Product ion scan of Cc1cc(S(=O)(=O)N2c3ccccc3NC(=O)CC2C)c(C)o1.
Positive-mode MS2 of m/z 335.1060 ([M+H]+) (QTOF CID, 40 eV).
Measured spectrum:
over 30%: 119.061; 161.071 | 5 to 30%: 95.049; 108.068; 132.070; 133.078; 159.092; 176.095 | up to 5%: 92.051; 132.067; 134.046; 134.091; 159.097; 162.071; 177.094
Ion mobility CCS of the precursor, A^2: 177.8
